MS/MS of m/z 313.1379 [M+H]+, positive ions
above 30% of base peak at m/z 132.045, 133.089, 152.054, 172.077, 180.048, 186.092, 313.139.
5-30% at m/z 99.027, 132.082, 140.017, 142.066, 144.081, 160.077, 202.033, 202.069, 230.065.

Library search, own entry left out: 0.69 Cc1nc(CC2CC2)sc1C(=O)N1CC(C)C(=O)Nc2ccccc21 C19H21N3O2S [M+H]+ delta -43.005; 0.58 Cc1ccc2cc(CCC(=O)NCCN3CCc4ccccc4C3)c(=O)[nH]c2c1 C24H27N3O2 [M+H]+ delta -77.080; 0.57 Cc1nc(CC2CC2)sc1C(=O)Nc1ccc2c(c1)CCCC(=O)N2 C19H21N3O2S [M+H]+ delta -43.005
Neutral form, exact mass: 312.1296
Elemental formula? C18H20N2OS
What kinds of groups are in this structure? amide, benzene ring, thiazole
Deduced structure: C(=O)(c1sc(CC2CC2)nc1C)N1CCCc2ccccc21
Name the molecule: 1-[2-(cyclopropylmethyl)-4-methyl-1,3-thiazole-5-carbonyl]-1,2,3,4-tetrahydroquinoline
MS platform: Bruker timsTOF Pro 2
Which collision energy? 40 eV
CCS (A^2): 174.2
